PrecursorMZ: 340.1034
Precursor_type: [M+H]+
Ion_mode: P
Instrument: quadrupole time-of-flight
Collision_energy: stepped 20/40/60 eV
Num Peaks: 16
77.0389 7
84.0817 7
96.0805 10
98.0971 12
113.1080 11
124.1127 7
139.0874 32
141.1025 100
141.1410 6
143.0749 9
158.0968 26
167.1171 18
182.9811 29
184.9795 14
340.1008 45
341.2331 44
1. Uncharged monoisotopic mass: 339.0946
2. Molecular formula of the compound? C15H22BrN3O
3. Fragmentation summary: 182.9811 C8H8Br+, 141.1025 C7H13N2O+, 139.0874 C7H11N2O+
4. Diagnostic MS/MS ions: 84.0817 = tetrahydropyridinium (piperidine type), 77.0389 = phenyl
5. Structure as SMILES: Cc1cccc(CNC(=O)NC2CCN(C)CC2)c1Br
